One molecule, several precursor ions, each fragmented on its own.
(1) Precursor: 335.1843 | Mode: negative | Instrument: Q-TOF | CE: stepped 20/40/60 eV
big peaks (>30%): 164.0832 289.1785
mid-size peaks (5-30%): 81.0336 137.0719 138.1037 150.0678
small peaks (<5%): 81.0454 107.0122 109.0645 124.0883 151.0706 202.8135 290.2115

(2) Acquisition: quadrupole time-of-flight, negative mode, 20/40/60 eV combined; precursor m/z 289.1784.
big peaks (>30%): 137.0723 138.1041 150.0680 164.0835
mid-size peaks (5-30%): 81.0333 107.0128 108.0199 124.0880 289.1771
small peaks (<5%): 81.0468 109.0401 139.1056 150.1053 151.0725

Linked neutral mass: 290.1861 from 335.1843 as [M+HCOO]-, 290.1857 from 289.1784 as [M-H]-
{"formula": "C14H22N6O", "fragments": "from the [M+HCOO]- precursor, 289.1785 C14H21N6O-, 164.0832 C8H10N3O-, 150.0678 C7H8N3O-, 138.1037 C7H12N3-, 137.0719 C7H9N2O-", "smiles": "Cc1nn(C)c(C)c1NC(=O)Nc1cnn(CC(C)C)c1"}
